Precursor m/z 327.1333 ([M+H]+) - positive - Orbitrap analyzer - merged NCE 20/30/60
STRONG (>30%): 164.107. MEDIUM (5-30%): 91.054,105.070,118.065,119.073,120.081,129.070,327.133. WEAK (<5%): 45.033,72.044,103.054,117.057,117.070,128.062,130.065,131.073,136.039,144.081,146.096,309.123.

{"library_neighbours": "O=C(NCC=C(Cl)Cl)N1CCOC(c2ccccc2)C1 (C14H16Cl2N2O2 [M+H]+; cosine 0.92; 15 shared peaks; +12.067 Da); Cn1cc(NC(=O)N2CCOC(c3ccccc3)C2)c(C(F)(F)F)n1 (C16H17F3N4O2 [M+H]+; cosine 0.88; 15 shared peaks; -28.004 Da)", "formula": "C18H18N2O4", "precursor_ion": "C18H19N2O4+", "fragments": "164.107 C10H14NO+, 129.070 C10H9+, 120.081 C8H10N+, 119.073 C8H9N+, 118.065 C8H8N+, 117.070 C9H9+, 105.070 C8H9+, 91.054 C7H7+", "smiles": "O=C(Nc1ccc2c(c1)OCO2)N1CCOC(c2ccccc2)C1"}
